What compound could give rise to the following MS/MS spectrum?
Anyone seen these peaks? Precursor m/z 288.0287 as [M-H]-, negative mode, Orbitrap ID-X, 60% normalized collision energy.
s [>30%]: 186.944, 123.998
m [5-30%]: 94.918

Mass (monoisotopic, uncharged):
289.0360
Which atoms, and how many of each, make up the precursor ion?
C11H15NO2PS2-
Which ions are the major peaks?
186.944 C6H4OPS2-; 94.918 PS2-
Label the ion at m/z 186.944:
C6H4OPS2-
Identify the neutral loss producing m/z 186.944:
C5H11NO
Assigned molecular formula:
C11H16NO2PS2
Double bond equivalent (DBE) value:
5
Into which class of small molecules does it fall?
Benzenoids > Phenol ethers > Anisoles
Functional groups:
methoxy; benzene ring; morpholine
Report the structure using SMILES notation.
c1cc(P(=S)(S)N2CCOCC2)ccc1OC
